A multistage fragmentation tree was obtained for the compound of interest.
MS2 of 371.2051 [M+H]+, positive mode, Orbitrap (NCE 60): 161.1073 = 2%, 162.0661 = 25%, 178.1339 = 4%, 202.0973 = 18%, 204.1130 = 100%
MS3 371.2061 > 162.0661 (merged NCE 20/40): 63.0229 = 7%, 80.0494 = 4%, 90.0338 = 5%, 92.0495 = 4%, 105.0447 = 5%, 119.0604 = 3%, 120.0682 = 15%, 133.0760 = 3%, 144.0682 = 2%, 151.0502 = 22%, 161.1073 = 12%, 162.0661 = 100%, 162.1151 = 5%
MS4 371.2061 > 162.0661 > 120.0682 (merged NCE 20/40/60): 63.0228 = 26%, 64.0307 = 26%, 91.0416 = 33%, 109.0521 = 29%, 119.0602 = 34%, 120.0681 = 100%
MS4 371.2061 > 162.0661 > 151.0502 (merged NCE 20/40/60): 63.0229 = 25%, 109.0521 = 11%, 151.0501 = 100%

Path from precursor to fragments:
C18H26F3N4O+ -(C10H18F3N)-> C8H8N3O+ -(CNO)-> C7H8N2+
Formula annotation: C18H25F3N4O
Resolved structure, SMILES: c1(N2CCCC2)cc(CNC(=O)NC2CCC(C(F)(F)F)CC2)ccn1
